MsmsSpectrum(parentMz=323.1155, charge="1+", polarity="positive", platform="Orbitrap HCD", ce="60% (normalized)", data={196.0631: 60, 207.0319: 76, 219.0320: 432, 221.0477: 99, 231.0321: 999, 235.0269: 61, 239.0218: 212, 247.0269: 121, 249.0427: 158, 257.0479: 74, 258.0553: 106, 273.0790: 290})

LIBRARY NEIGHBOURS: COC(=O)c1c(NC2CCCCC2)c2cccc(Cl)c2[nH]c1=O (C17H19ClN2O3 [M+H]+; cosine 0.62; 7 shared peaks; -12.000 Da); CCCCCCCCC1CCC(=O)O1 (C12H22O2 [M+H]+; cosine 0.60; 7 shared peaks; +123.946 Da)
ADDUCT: [M+H]+
CANDIDATE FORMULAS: C16H19ClN2O3 (-0.6 ppm), C10H20ClN6O2P (+2.6 ppm), C11H22ClF3N2OS (-3.5 ppm), C16H22Cl2F2 (+4.8 ppm); 29 CHNOPSFCl formulas within 5 ppm
FORMULA: C16H19ClN2O3
NAME: METHYL 8-CHLORO-4-[(3-METHYLBUTYL)AMINO]-2-OXO-1,2-DIHYDROQUINOLINE-3-CARBOXYLATE
SMILES: COC(=O)c1c(NCCC(C)C)c2cccc(Cl)c2[nH]c1=O
